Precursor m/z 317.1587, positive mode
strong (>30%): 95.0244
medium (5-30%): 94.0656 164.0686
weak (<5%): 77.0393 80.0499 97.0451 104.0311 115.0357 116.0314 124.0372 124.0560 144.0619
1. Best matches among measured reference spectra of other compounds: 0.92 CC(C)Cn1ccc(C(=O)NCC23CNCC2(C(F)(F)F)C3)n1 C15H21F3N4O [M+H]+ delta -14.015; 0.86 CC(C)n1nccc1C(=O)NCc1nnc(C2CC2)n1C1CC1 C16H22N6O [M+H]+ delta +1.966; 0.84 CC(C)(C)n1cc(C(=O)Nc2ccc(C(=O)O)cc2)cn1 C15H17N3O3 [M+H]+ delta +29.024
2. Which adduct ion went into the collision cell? [M+H]+
3. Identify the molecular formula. C14H19F3N4O
4. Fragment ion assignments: 164.0686 C7H9F3N+, 95.0244 C4H3N2O+, 94.0656 C6H8N+
5. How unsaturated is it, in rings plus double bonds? 6
6. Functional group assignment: amide, secondary amine, piperidine, pyrrolidine, pyrazole, trifluoromethyl
7. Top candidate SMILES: FC(F)(F)C12CNCC1(CNC(=O)c1ccnn1C(C)C)C2
8. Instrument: Bruker timsTOF Pro 2
9. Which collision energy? 60 eV
10. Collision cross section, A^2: 170.9
